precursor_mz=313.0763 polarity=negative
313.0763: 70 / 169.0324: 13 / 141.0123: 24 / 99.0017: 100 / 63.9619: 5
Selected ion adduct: [M-H]-
Possible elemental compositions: C15H14N4O2S (-0.5 ppm), C13H16FN2O4P (+1.3 ppm), C11H17ClF2N2O4 (-2.9 ppm), C12H12F2N4O4 (+2.9 ppm), C8H17ClFN6O2P (+4.0 ppm); 31 CHNOPSFCl formulas within 5 ppm
Composition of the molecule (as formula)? C15H14N4O2S
Assign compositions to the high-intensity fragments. 141.0123 C5H5N2OS-, 99.0017 C3H3N2S-
Which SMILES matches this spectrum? c1cccc(-c2noc(CCCC(=O)Nc3nccs3)n2)c1
Instrument: Orbitrap ID-X
Energy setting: 20% (normalized)
